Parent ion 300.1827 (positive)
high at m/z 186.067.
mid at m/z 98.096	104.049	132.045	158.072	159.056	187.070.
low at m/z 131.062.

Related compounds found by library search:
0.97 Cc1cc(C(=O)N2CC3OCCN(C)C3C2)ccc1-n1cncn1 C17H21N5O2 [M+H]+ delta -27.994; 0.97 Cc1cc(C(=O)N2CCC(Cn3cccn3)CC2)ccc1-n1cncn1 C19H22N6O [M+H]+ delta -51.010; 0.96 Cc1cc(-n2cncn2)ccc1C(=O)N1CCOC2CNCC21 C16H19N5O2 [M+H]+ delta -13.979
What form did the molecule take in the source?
[M+H]+
Which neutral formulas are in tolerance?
C16H21N5O (+2.7 ppm), C12H26FNO6 (+3.4 ppm), C11H21F4N5 (+7.1 ppm), C15H25NO5 (+7.2 ppm); 15 CHNOPSFCl formulas within 10 ppm
Formula:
C16H21N5O
Ion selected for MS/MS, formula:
C16H22N5O+
MS2 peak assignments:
186.067 C10H8N3O+; 158.072 C9H8N3+; 132.045 C8H6NO+; 104.049 C7H6N+; 98.096 C6H12N+
Name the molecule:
2-methyl-N-(1-methylpiperidin-4-yl)-4-(1H-1,2,4-triazol-1-yl)benzamide
Structure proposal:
Cc1cc(-n2cncn2)ccc1C(=O)NC1CCN(C)CC1
Which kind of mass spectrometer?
Bruker timsTOF Pro 2
Collision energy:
40 eV
Collision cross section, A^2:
178.4
